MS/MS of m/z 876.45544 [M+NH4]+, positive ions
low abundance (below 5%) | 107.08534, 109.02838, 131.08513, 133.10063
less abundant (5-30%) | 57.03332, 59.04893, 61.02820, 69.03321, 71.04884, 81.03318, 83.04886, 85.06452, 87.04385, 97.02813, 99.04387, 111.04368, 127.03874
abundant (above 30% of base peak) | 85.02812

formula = C42H66O18
class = Lipids and lipid-like molecules > Steroids and steroid derivatives > Steroid lactones
np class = Terpenoids; Steroids
smiles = COC1C(O)C(OC2CCC3(C)C(CCC4C3CCC3(C)C(C5=CC(=O)OC5)CCC43O)C2)OC(C)C1OC1OC(COC2OC(CO)C(O)C(O)C2O)C(O)C(O)C1O
name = Thevetin B
main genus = Thevetia
instrument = Orbitrap ID-X
collision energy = 60% (normalized)
